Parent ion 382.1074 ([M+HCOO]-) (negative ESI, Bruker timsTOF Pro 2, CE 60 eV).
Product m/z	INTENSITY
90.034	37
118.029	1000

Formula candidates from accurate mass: C15H19N3O4S (-1.3 ppm), C9H18F3N3O7 (-1.4 ppm), C9H20N7O3PS (+1.8 ppm); 68 CHNOPSFCl formulas within 10 ppm. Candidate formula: C15H19N3O4S. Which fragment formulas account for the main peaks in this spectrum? 118.029 C7H4NO-, 90.034 C6H4N-. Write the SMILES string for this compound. C1(S(C)(=O)=O)CCN(C(=O)NCCOc2ccc(C#N)cc2)C1.
